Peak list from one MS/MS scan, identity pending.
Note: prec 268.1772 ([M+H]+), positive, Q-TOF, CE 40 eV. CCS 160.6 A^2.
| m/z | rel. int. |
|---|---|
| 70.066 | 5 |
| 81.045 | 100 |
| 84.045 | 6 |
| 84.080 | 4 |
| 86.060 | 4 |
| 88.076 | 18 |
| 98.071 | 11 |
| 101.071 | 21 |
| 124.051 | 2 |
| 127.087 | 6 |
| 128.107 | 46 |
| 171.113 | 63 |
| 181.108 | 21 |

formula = C12H21N5O2
smiles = CC(CNC(=O)NCc1cc[nH]n1)N1CCOCC1
